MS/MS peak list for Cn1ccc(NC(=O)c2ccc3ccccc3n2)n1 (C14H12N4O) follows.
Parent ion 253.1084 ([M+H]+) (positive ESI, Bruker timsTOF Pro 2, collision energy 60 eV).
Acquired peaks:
strong (>30%): 101.039 128.050 [C9H6N+]
medium (5-30%): 75.023 77.039 [C6H5+] 102.034
weak (<5%): 74.015
CCS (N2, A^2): 156.8
